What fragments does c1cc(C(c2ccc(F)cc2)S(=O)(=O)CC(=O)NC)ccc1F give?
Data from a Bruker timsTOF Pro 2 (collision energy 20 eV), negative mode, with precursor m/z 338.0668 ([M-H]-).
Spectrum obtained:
# m/z (Th);rel. int.;ion
134.9997;100;C3H5NO3S-
274.1051;40;
217.0836;38;
215.0682;15;
243.0630;13;
338.0657;11;C16H14F2NO3S-
63.9634;5;O2S-
178.0672;4;
CCS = 173.4
